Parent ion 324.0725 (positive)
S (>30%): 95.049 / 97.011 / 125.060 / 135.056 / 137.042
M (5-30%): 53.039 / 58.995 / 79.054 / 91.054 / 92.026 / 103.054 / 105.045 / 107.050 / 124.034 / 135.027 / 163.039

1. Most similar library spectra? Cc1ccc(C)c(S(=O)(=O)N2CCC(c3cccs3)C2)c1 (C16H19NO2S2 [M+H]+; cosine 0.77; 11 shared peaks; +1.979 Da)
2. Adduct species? [M+H]+
3. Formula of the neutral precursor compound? C15H17NO3S2
4. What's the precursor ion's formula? C15H18NO3S2+
5. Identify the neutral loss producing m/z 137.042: C7H9NO3S
6. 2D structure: COc1cccc(S(=O)(=O)N2CCC(c3cccs3)C2)c1
7. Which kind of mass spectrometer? Orbitrap ID-X
8. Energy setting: 60% (normalized)
